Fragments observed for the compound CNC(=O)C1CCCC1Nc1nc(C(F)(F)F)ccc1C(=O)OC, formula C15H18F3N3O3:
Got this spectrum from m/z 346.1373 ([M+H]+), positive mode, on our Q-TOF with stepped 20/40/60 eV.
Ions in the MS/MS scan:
{"masses": [95.050, 315.096, 346.138, 255.074, 227.043, 67.055, 287.101, 189.027],
 "heights": [999, 714, 207, 77, 66, 58, 54, 53]}
